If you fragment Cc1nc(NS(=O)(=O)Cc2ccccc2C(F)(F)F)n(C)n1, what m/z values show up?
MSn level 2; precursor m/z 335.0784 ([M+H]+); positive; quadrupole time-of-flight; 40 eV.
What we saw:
**HIGH (> 30 %)** 159.042 [C8H6F3+]
**MID (5–30 %)** 231.105 / 211.098 / 109.045 [C7H6F+] / 111.067 [C4H7N4+] / 112.075
**LOW (≤ 5 %)** 142.053 / 170.072 / 147.049
Ion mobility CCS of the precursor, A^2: 161.0
